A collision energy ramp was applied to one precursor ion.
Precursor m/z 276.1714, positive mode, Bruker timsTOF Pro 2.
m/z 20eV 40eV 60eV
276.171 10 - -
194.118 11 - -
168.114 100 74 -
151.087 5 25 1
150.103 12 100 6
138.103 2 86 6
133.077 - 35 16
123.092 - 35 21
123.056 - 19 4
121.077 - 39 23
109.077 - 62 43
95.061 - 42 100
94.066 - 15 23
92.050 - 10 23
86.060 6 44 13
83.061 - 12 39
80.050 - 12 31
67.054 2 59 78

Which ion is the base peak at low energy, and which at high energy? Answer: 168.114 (C8H14N3O+) and 95.061 (C5H7N2+), respectively.
ADDUCT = [M+H]+
FRAGMENTS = 194.118 C11H16NO2+; 168.114 C8H14N3O+; 151.087 C8H11N2O+; 150.103 C8H12N3+; 138.103 C7H12N3+; 133.077 C8H9N2+; 123.092 C7H11N2+; 123.056 C6H7N2O+
FORMULA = C15H21N3O2
SMILES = Cn1cc(C2OCCC2NC(=O)CC2C=CCC2)cn1
